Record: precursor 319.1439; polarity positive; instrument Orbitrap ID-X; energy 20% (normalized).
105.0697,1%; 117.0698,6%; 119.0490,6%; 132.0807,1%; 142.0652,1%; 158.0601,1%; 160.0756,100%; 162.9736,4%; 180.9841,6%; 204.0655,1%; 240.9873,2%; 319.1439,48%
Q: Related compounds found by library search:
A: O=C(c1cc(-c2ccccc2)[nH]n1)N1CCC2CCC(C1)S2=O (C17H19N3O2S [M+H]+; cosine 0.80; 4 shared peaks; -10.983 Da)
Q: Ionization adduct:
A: [M+H]+
Q: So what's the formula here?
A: C20H18N2O2
Q: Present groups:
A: amide, benzene ring
Q: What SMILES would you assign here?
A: Cc1ccc(-c2cc(C(=O)N3CCc4ccccc4C3)no2)cc1
